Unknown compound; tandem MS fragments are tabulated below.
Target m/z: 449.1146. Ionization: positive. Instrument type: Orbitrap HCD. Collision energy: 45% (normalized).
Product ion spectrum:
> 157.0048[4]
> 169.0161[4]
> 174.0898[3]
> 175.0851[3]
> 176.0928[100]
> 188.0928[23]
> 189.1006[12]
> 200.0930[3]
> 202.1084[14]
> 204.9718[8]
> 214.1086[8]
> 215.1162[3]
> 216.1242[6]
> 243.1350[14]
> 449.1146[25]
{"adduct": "[M+H]+", "neutral_mass": "448.1084", "formula": "C19H21ClN6O3S", "groups": "methoxy, aniline nitrogen, sulfonamide, benzene ring, piperazine, pyrazole, pyrimidine", "smiles": "COc1ccc(S(=O)(=O)N2CCN(c3cc(-n4cccn4)nc(C)n3)CC2)cc1Cl"}
